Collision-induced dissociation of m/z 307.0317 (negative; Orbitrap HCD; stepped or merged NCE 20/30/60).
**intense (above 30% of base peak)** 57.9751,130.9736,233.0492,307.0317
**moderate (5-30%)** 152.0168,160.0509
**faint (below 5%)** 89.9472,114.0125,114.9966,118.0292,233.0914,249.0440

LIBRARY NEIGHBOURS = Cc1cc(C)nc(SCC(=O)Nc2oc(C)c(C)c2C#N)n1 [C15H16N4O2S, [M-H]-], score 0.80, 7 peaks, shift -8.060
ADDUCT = [M-H]-
FORMULA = C12H12N4O2S2
PRECURSOR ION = C12H11N4O2S2-
SMILES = Cc1nnc(SCC(=O)Nc2oc(C)c(C)c2C#N)s1
